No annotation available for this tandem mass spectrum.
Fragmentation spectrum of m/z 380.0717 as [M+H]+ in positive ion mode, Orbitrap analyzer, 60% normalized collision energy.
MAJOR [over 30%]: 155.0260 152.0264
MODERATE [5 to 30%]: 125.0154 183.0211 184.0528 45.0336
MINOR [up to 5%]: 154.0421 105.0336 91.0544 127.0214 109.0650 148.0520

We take [M+H]+, so the intact neutral weighs 380.0717 - 1.0073 = 379.0644 Da.
Mass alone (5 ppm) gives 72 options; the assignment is C18H18ClNO4S, error -0.2 ppm, RDBE 10.
Fragments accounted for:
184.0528 C9H11ClNO+, loss of C9H8O3S
183.0211 C9H8ClO2+, loss of C9H11NO2S
155.0260 C8H8ClO+, loss of C10H11NO3S
154.0421 C8H9ClN+, loss of C10H10O4S
152.0264 C8H7ClN+, loss of C10H12O4S
125.0154 C7H6Cl+, loss of C11H13NO4S; chlorobenzyl
45.0336 C2H5O+, loss of C16H14ClNO3S
Substructure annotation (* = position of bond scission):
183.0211 *C(C(=O)OC)c1ccccc1Cl
155.0260 *C(=O)C(*)c1ccccc1Cl
125.0154 *C(*)c1ccccc1Cl
The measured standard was vicagrel (C18H18ClNO4S), SMILES O(C(C)=O)c1cc2c(s1)CCN(C(C(=O)OC)c1ccccc1Cl)C2.
Other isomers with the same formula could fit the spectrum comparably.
